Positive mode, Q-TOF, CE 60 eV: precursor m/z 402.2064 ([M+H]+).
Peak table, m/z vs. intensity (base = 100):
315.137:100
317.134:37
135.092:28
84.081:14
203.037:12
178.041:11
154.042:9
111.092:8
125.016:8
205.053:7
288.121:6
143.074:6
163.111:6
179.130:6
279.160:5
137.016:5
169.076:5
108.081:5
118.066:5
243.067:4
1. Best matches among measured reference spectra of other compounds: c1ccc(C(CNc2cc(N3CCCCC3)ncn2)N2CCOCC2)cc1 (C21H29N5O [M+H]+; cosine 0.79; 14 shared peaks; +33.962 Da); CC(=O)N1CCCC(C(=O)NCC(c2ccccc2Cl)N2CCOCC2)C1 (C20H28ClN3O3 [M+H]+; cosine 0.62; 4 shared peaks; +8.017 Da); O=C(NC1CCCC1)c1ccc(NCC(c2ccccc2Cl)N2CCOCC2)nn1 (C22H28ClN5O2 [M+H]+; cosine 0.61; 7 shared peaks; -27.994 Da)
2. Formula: C21H28ClN5O
3. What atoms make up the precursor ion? C21H29ClN5O+
4. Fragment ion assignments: 315.137 C17H20ClN4+, 205.053 C11H10ClN2+, 178.041 C10H9ClN+, 154.042 C8H9ClN+, 143.074 C10H9N+, 125.016 C7H6Cl+, 111.092 C6H11N2+, 84.081 C5H10N+
5. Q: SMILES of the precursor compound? Clc1cccc(C(CNc2cc(N3CCCCC3)ncn2)N2CCOCC2)c1
6. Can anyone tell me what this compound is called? N-[2-(3-chlorophenyl)-2-(morpholin-4-yl)ethyl]-6-(piperidin-1-yl)pyrimidin-4-amine
